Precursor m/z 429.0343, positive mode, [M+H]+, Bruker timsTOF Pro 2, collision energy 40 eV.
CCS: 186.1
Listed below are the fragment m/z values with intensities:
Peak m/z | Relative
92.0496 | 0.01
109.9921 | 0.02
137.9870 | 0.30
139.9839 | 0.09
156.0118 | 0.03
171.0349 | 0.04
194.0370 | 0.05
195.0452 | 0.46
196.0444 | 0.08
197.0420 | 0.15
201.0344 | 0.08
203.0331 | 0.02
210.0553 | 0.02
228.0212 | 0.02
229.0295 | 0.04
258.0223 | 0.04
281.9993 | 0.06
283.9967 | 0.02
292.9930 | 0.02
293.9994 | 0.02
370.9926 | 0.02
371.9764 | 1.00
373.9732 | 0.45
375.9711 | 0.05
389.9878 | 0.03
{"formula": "C17H17ClN2O5S2", "smiles": "CS(=O)(=O)c1ccc(NS(=O)(=O)c2ccc(Cl)c(C(=O)N3CCC3)c2)cc1"}
